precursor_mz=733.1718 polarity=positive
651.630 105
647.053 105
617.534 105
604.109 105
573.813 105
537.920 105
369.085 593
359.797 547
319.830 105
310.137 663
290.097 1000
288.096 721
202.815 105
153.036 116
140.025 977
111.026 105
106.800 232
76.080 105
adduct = [2M+H]+
formula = C17H19ClN2O3S
groups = amide, aniline nitrogen, sulfonamide, benzene ring, aryl chloride
smiles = Cc1ccc(CNC(=O)CN(c2ccc(Cl)cc2)S(C)(=O)=O)cc1
instrument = Bruker timsTOF Pro 2
collision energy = 40 eV
ccs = 252.0
